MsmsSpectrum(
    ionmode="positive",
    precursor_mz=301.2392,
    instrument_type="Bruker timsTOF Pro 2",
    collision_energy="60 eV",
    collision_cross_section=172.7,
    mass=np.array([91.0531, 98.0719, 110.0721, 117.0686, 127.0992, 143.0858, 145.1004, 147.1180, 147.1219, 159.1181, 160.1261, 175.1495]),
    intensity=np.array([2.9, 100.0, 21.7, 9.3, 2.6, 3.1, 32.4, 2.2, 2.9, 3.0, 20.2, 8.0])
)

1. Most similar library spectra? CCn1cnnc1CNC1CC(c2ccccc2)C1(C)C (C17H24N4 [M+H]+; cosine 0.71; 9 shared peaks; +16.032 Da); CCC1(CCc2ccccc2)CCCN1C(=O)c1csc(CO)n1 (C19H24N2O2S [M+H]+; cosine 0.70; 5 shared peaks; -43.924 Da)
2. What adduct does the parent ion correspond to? [M+H]+
3. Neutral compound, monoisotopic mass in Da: 300.2314
4. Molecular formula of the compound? C18H28N4
5. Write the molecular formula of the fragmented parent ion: C18H29N4+
6. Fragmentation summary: 175.1495 C13H19+; 160.1261 C12H16+; 110.0721 C5H8N3+; 98.0719 C4H8N3+
7. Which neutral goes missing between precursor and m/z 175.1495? C5H10N4
8. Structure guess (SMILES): Cc1nnc(CNC(C)(C)c2ccc(C(C)(C)C)cc2)n1C
